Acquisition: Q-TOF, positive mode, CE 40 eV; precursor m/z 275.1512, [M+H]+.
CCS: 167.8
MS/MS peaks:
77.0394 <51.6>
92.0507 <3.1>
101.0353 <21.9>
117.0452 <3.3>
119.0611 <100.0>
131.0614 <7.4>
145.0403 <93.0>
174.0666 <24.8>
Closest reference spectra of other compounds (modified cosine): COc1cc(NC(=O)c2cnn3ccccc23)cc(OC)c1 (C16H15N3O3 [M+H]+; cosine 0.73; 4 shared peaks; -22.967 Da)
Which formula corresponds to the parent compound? C14H18N4O2
Fragment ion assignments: 174.0666 C9H8N3O+, 145.0403 C8H5N2O+, 119.0611 C7H7N2+, 117.0452 C7H5N2+, 77.0394 C6H5+
Which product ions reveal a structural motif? 77.0394 = phenyl
Proposed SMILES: CC(C)(C)NC(=O)CNc1nc(-c2ccccc2)no1
